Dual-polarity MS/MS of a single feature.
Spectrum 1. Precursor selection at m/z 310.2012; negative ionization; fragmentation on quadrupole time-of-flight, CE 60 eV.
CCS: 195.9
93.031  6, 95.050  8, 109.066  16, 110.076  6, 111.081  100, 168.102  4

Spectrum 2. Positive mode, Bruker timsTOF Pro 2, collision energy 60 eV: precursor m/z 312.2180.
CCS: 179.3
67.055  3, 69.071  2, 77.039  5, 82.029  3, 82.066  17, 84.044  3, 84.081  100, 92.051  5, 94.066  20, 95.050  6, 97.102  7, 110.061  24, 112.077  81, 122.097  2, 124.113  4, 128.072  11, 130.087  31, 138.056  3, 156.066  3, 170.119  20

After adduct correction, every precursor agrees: 311.2085 from 310.2012 as [M-H]-; 311.2107 from 312.2180 as [M+H]+.
Formula: C17H29NO4
Fragments: from the [M+H]+ precursor, 130.087 C6H12NO2+, 112.077 C6H10NO+, 110.061 C6H8NO+, 94.066 C6H8N+, 84.081 C5H10N+
Smiles: CCC(OC1CCCC(C)C1)C(=O)N1CCC(C(=O)O)CC1
